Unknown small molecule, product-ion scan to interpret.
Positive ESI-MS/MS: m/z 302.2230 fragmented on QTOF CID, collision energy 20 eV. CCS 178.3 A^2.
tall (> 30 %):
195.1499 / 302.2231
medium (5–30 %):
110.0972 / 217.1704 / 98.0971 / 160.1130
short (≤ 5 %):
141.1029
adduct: [M+H]+
formula: C18H27N3O
groups: amide, tertiary amine, aniline nitrogen, benzene ring, piperidine
smiles: C=CCNC(=O)C(C)N1CCC(Nc2ccc(C)cc2)CC1
